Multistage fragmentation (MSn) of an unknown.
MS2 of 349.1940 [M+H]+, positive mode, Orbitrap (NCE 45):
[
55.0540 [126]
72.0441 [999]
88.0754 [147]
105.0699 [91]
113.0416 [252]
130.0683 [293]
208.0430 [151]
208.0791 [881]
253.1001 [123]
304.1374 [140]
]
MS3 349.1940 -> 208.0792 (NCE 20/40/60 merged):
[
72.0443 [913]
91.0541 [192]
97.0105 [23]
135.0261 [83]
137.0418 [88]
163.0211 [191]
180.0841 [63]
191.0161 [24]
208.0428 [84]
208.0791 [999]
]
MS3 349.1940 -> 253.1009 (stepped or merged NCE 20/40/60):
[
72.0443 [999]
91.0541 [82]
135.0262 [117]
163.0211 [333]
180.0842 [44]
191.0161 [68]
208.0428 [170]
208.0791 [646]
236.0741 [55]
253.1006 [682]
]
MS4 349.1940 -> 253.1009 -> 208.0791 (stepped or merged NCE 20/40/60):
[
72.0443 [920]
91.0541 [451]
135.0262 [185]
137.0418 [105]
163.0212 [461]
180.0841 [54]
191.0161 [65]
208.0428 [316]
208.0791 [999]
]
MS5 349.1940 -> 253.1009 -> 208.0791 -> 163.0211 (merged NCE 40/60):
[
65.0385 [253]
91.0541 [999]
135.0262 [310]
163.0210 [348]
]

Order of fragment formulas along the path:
C19H29N2O2S+ -(C8H15NO)-> C11H14NOS+
C19H29N2O2S+ -(C7H12)-> C12H17N2O2S+ -(CH3NO)-> C11H14NOS+ -(C2H7N)-> C9H7OS+
formula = C19H28N2O2S
smiles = CN(C)C(=O)c1cc2c(s1)CCC(C(=O)NC1CCCCCC1)C2
name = N5-CYCLOHEPTYL-N2,N2-DIMETHYL-4,5,6,7-TETRAHYDRO-1-BENZOTHIOPHENE-2,5-DICARBOXAMIDE
